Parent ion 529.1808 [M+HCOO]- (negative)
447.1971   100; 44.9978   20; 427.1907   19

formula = C25H31ClF2O5
fragments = 447.1971 C25H29F2O5-, 44.9978 CHO2-
smiles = CCC(=O)OC1(C(=O)CCl)C(C)CC2C3CC(F)C4=CC(=O)C=CC4(C)C3(F)C(O)CC21C
name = Halobetasol propionate
instrument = Orbitrap ID-X
collision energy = NCE 30%
